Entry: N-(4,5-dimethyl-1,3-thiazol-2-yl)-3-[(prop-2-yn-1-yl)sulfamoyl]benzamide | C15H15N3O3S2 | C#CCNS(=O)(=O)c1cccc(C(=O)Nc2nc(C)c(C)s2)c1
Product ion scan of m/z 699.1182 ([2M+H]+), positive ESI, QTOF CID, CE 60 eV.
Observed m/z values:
strong (above 30% of base peak): 222.0225; 350.0629 | medium (5-30%): 130.0313; 130.0658; 158.0589
